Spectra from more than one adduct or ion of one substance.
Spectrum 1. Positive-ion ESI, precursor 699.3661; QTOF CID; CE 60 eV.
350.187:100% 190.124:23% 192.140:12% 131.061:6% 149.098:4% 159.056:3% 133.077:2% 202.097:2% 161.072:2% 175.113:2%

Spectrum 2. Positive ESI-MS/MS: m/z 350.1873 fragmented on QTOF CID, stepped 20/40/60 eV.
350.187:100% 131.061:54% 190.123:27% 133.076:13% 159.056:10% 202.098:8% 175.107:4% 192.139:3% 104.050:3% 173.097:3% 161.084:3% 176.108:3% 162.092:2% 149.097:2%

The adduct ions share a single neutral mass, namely 349.1794 from 699.3661 as [2M+H]+, 349.1800 from 350.1873 as [M+H]+.
Q: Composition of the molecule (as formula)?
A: C21H23N3O2
Q: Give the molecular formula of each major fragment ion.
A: from the [M+H]+ precursor, 202.098 C11H12N3O+; 190.123 C12H16NO+; 159.056 C9H7N2O+; 133.076 C8H9N2+; 131.061 C8H7N2+
Q: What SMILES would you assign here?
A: COc1ccc2c(c1)CC(C)N(C(=O)Cc1c[nH]c3ncccc13)C2C
